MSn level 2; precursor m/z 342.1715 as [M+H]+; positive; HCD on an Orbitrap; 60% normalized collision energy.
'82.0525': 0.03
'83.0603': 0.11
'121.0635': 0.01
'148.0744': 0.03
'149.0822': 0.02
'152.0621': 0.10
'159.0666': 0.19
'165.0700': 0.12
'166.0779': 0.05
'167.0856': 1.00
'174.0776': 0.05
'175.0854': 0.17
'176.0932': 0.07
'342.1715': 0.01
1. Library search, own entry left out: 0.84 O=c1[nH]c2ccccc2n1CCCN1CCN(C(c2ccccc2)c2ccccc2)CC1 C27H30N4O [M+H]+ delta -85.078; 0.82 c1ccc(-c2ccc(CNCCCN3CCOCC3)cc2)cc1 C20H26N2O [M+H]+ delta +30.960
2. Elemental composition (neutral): C21H19N5
3. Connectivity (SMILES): Cc1nccn1-c1cc(NC(c2ccccc2)c2ccccc2)ncn1
4. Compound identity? N-(diphenylmethyl)-6-(2-methyl-1H-imidazol-1-yl)pyrimidin-4-amine
